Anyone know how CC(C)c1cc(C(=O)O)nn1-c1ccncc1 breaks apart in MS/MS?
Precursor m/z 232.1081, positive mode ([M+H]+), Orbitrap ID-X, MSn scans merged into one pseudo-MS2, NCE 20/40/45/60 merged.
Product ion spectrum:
232.108 39 C12H14N3O2+
216.077 76 C11H10N3O2+
172.087 87 C10H10N3+
164.045 6
157.063 6 C9H7N3+
156.056 7 C9H6N3+
147.055 6
146.071 64 C8H8N3+
145.076 10
131.060 13
129.045 21 C8H5N2+
119.060 100 C7H7N2+
118.052 8 C7H6N2+
105.045 7 C6H5N2+
96.044 57
92.049 41 C6H6N+
79.042 32 C5H5N+
75.023 7
65.038 29
52.031 8
